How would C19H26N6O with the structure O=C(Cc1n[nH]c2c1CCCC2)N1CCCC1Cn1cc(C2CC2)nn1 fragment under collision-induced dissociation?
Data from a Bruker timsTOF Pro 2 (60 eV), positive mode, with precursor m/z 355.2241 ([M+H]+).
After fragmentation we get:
strong (>30%): 163.0877 135.0928 84.0815
medium (5-30%): 246.1610 107.0611
weak (<5%): 121.0403 108.0815 91.0553
